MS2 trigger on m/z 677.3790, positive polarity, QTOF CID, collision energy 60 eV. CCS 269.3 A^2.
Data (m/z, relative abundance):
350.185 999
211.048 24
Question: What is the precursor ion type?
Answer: [2M+Na]+
Question: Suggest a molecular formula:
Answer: C19H25N3O2
Question: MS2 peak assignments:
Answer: 350.185 C19H25N3NaO2+
Question: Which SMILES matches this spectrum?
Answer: Cc1ccn2c(=O)c(C(=O)N3CCCC3CC(C)(C)C)cnc2c1
Question: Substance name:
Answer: 3-[2-(2,2-dimethylpropyl)pyrrolidine-1-carbonyl]-8-methyl-4H-pyrido[1,2-a]pyrimidin-4-one
